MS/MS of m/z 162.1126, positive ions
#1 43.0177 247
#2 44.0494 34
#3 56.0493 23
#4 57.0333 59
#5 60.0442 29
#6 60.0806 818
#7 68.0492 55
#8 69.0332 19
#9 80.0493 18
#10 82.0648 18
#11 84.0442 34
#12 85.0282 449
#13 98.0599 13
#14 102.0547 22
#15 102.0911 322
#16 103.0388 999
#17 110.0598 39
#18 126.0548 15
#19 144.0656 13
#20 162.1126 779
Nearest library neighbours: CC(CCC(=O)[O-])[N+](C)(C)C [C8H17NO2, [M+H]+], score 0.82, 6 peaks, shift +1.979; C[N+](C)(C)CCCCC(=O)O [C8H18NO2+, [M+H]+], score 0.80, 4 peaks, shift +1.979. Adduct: [M]+. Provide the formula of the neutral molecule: C7H16NO3+. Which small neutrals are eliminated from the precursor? C3H9N (trimethylamine) to 103.0388, C2H4O2 (acetic acid) to 102.0911. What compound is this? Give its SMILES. C[N+](C)(C)CC(O)CC(=O)O. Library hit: L-carnitine. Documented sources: Homo sapiens, Caenorhabditis elegans. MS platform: Orbitrap ID-X. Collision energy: NCE 30.
